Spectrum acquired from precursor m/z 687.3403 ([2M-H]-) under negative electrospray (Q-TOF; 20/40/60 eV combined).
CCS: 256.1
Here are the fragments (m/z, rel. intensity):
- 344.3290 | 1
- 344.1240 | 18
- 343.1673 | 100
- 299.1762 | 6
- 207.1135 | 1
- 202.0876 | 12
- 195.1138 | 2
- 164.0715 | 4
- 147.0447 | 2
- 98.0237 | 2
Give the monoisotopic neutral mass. 344.1736. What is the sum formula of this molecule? C19H24N2O4. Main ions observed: 343.1673 C19H23N2O4-, 299.1762 C18H23N2O2-, 202.0876 C12H12NO2-. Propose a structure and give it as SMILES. C1(=O)CC(C(=O)NC(Cc2ccccc2)C(=O)O)CN1C1CCCC1.
